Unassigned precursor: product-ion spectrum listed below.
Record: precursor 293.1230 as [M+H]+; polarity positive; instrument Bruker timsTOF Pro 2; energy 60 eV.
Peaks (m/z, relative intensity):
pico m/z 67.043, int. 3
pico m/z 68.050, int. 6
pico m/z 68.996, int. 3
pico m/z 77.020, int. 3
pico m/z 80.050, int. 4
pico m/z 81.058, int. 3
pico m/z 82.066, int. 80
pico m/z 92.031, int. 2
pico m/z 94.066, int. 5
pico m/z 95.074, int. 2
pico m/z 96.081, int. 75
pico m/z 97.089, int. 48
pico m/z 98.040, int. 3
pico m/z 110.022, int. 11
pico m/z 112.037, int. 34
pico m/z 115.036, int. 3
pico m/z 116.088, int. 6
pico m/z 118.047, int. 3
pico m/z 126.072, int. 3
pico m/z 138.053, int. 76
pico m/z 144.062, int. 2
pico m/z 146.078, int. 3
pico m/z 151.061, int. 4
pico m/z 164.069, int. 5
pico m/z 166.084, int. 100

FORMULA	C11H15F3N4O2
GROUPS	amide; tertiary amine; piperidine; trifluoromethyl
NAME	5-methyl-N-[1-methyl-6-(trifluoromethyl)piperidin-3-yl]-1,2,4-oxadiazole-3-carboxamide
SMILES	Cc1nc(C(=O)NC2CCC(C(F)(F)F)N(C)C2)no1
